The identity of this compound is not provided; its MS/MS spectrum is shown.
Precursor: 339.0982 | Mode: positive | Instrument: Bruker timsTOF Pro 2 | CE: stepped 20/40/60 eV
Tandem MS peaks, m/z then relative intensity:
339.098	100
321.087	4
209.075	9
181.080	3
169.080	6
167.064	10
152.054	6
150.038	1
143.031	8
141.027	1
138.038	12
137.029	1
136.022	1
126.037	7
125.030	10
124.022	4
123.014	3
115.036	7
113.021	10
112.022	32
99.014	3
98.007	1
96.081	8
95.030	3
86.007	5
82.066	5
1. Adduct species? [M+H]+
2. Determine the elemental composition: C16H16F2N2O2S
3. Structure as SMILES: O=C(COc1cc(F)cc(F)c1)N1CCC(c2nccs2)CC1
